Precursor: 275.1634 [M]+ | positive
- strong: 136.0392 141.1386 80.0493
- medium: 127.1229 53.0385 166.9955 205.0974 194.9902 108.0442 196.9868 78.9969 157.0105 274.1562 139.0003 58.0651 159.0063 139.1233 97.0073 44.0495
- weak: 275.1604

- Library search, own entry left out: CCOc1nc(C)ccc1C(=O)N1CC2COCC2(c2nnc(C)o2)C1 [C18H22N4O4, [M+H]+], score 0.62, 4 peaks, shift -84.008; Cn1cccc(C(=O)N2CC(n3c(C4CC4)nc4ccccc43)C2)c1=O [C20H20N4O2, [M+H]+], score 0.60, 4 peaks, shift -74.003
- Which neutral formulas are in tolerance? C8H21N9S (-0.4 ppm), C15H21N3O2 (+2.1 ppm), C13H26NO3P (-3.9 ppm); 5 CHNOPSFCl formulas within 5 ppm
- Neutral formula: C15H21N3O2
- Calculated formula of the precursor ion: C15H21N3O2+
- Structural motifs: amide; tertiary amine; pyridine; pyrrolidine
- Propose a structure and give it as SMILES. CN1CC2CN(C(=O)Cc3cncc(O)c3)CC2(C)C1
- What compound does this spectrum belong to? rac-1-[(3aR,6aS)-3a,5-dimethyl-octahydropyrrolo[3,4-c]pyrrol-2-yl]-2-(5-hydroxypyridin-3-yl)ethan-1-one
- MS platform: Orbitrap ID-X, MSn scans merged into one pseudo-MS2
- Collision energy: stepped or merged NCE 20/30/40/60
